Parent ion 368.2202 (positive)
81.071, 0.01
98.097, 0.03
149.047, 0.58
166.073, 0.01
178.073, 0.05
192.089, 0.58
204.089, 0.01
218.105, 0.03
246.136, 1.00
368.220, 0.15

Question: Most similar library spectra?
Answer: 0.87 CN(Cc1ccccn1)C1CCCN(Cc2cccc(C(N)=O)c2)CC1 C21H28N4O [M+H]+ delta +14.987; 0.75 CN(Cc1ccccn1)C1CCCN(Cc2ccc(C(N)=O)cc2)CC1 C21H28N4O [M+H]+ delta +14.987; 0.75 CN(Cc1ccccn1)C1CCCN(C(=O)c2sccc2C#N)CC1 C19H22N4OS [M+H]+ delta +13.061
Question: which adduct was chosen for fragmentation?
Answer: [M+H]+
Question: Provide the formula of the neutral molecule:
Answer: C19H25N7O
Question: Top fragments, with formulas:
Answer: 246.136 C12H16N5O+; 192.089 C8H10N5O+; 178.073 C7H8N5O+; 149.047 C6H5N4O+
Question: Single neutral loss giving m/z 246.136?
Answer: C7H10N2
Question: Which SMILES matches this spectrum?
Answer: c1(CN(C)C2CCCN(c3nc4c(cnn4C)c(=O)[nH]3)CC2)ccccn1
Question: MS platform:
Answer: Bruker timsTOF Pro 2
Question: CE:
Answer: stepped 20/40/60 eV
Question: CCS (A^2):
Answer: 181.2
